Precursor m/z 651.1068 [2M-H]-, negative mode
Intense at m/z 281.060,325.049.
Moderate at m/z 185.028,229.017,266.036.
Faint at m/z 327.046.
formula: C13H14N2O6S
precursor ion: C26H27N4O12S2-
smiles: COc1ccc(CC(=O)O)cc1S(=O)(=O)Nc1cnoc1C
instrument: Bruker timsTOF Pro 2
collision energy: 20 eV
ccs: 240.4
